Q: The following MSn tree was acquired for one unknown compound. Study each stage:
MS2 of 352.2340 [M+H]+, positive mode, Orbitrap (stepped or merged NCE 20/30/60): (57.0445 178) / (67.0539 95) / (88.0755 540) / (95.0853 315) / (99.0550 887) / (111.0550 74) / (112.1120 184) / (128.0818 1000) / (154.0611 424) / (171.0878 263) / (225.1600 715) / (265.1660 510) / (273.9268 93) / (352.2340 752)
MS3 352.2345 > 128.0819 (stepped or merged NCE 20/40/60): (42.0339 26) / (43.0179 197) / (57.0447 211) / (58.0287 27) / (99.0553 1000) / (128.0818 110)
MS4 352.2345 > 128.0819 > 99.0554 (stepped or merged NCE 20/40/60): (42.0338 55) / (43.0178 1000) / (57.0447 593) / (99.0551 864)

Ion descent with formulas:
C17H30N5O3+ -(C12H20N2O2)-> C5H10N3O+ -(CH3N)-> C4H7N2O+
- Give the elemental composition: C17H29N5O3
- Propose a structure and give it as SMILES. Cc1noc(CCNC(=O)NCC2(N3CCOCC3)CCCCC2)n1
